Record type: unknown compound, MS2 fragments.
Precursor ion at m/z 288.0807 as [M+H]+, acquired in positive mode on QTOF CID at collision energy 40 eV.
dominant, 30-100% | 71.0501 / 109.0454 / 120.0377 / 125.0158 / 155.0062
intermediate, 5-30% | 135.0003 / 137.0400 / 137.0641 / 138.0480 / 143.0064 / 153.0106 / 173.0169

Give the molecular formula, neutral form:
C13H15ClFNO3
Common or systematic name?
N-[1-(3-chloro-2-fluorophenyl)-2-hydroxyethyl]oxolane-2-carboxamide
Structure, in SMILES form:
O=C(NC(CO)c1cccc(Cl)c1F)C1CCCO1
